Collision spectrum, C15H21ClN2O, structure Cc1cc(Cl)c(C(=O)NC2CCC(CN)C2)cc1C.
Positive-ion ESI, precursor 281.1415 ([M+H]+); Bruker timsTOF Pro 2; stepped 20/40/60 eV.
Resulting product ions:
(77.0397 10) [C6H5+]
(81.0711 19) [C6H9+]
(98.0974 15) [C6H12N+]
(103.0550 18) [C8H7+]
(104.0624 8) [C8H8+]
(105.0708 8) [C8H9+]
(139.0318 21) [C8H8Cl+]
(141.0471 16) [C8H10Cl+]
(167.0267 100) [C9H8ClO+]
(184.0532 96) [C9H11ClNO+]
(264.1159 43) [C15H19ClNO+]
(281.1426 27) [C15H22ClN2O+]
CCS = 173.7
